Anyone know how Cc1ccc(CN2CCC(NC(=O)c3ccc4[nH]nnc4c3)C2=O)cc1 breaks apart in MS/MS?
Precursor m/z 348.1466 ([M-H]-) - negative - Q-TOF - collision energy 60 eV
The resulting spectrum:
90.0346[100], 117.0327[60] C8H5O-, 89.0267[25], 118.0402[18] C6H4N3-, 115.0298[12], 143.0363[11] C7H3N4-, 161.0466[9] C7H5N4O-, 187.0629[6] C9H7N4O-, 88.0188[5], 145.0270[2]
